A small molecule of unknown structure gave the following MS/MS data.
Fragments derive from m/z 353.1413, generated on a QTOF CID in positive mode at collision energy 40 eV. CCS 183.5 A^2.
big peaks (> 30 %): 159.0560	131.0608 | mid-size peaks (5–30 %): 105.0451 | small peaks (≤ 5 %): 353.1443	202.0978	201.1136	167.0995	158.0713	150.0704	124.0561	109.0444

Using [M+H]+, the arithmetic 353.1413 - 1.0073 gives 352.1340 Da for M.
Taking C19H17FN4O2 from the 81 candidates at 10 ppm (+1.3 ppm error, RDBE 13).
Key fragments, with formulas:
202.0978 C11H12N3O+, loss of C8H6FNO
201.1136 C11H13N4+, loss of C8H5FO2
167.0995 C9H12FN2+, loss of C10H6N2O2
131.0608 C8H7N2+, loss of C11H11FN2O2
124.0561 C7H7FN+, loss of C12H11N3O2
109.0444 C7H6F+, loss of C12H12N4O2; fluorobenzyl
105.0451 C6H5N2+, loss of C13H13FN2O2
Fragments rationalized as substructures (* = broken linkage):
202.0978 *CCN(*)C(=O)Cc1cn2ccccc2n1
131.0608 *Cc1cn2ccccc2n1
109.0444 *C(*)c1ccccc1F
So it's O=C1NCCN(C(=O)Cc2cn3ccccc3n2)C1c1ccccc1F, which fits C19H17FN4O2.
The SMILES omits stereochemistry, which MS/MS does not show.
